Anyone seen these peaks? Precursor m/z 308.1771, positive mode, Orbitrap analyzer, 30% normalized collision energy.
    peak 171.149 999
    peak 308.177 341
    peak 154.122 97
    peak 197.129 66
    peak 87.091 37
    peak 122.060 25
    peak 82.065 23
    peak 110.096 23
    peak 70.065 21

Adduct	[M+H]+
Neutral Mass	307.1696
Candidate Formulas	C16H22FN3O2 (+0.7 ppm), C17H26NO2P (-1.0 ppm), C19H21N3O (+4.4 ppm), C11H22F5N3O (+4.9 ppm); 9 CHNOPSFCl formulas within 5 ppm
Formula	C16H22FN3O2
Precursor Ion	C16H23FN3O2+
Fragments	197.129 C10H17N2O2+; 171.149 C9H19N2O+; 154.122 C9H16NO+; 87.091 C4H11N2+
Rdbe	7
Groups	tertiary amine; urea; benzene ring; pyrrolidine; aryl fluoride
Smiles	O=C(Nc1ccccc1F)NC1CCN(C2CCOCC2)C1
